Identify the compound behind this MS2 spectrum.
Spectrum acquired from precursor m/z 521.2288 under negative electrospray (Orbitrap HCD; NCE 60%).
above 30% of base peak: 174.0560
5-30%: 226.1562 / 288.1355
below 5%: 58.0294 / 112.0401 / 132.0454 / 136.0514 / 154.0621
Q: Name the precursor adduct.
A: [M+Cl]-
Q: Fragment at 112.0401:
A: C5H6NO2-
Q: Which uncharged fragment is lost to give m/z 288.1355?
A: C9H16ClN3O2
Q: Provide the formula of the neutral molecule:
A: C24H34N6O5
Q: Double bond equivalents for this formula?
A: 11
Q: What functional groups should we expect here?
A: amide; guanidine; benzene ring
Q: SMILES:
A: CC(=O)NC(CC(C)C)C(=O)NC(CCCN=C(N)N)C(=O)Nc1ccc2c(C)cc(=O)oc2c1
Q: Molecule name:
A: Ac-Leu-Arg-AMC
